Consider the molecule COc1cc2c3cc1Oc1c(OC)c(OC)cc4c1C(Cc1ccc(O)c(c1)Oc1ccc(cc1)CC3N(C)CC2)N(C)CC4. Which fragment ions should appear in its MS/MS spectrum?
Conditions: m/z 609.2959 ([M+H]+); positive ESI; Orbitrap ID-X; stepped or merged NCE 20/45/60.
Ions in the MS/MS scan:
strong (>30%): 174.0913 176.1068 286.0992 288.0964 609.2947 [C37H41N2O6+]
medium (5-30%): 58.0648 [C3H8N+] 146.0962 381.1805
